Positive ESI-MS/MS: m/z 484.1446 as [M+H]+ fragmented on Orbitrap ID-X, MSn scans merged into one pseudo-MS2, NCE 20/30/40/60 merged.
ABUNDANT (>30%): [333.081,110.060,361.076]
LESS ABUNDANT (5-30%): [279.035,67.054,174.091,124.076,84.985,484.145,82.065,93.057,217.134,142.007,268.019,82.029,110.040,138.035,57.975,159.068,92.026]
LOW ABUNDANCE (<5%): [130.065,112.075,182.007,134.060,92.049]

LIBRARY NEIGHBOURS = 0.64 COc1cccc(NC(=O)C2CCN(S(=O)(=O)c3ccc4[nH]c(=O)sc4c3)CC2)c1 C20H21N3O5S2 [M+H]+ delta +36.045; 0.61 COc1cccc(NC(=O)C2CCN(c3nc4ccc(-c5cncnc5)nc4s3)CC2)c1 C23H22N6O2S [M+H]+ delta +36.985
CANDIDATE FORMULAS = C23H22FN5O4S (-0.7 ppm), C14H24F2N9O4PS (-0.9 ppm), C16H28ClFN7O3PS (-2.3 ppm), C33H22ClNO (-3.5 ppm); 173 CHNOPSFCl formulas within 5 ppm
FORMULA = C23H22FN5O4S
FRAGMENTS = 361.076 C16H14FN4O3S+; 333.081 C15H14FN4O2S+; 279.035 C11H8FN4O2S+; 174.091 C11H12NO+; 124.076 C7H10NO+; 110.060 C6H8NO+; 84.985 C2HN2S+; 67.054 C5H7+
RDBE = 15
GROUPS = amide, methoxy, benzene ring, piperidine, aryl fluoride
NAME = 1-{5-[(4-FLUOROPHENYL)CARBAMOYL]-1,3,4-THIADIAZOLE-2-CARBONYL}-N-(4-METHOXYPHENYL)PIPERIDINE-4-CARBOXAMIDE
SMILES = COc1ccc(NC(=O)C2CCN(C(=O)c3nnc(C(=O)Nc4ccc(F)cc4)s3)CC2)cc1
